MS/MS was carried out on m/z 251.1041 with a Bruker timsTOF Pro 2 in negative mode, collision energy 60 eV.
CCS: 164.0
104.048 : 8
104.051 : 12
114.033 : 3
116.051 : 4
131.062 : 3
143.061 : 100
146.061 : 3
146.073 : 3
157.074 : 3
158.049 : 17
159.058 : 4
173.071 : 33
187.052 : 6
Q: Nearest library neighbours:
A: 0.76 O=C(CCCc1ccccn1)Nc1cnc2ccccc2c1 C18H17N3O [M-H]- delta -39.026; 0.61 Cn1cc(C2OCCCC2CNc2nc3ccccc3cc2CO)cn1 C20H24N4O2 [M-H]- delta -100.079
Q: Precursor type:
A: [M-H]-
Q: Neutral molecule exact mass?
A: 252.1110
Q: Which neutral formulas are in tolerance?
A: C12H16N2O4 (+1.5 ppm), C13H12N6 (-3.8 ppm), C12H19ClF2O (+8.4 ppm); 15 CHNOPSFCl formulas within 10 ppm
Q: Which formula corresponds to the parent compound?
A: C12H16N2O4
Q: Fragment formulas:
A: 187.052 C10H7N2O2-; 173.071 C10H9N2O-; 159.058 C9H7N2O-; 158.049 C9H6N2O-; 146.061 C9H8NO-; 143.061 C9H7N2-; 116.051 C8H6N-; 104.051 C7H6N-
Q: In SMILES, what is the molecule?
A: CN(C)c1cccc(C(=O)NC(CO)C(=O)O)c1
